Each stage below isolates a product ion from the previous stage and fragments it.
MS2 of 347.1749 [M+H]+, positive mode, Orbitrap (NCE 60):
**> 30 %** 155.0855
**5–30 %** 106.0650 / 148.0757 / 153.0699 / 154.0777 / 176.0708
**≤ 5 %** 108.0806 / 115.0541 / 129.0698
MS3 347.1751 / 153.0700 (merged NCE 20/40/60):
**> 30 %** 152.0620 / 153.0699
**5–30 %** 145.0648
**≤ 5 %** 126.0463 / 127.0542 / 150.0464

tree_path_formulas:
C22H23N2O2+, minus C10H14N2O2 gives C12H9+
Which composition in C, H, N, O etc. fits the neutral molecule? C22H22N2O2
What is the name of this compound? PLpro inhibitor
Which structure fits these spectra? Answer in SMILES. c1ccc2c(C(C)NC(=O)c3cc(NC(C)=O)ccc3C)cccc2c1
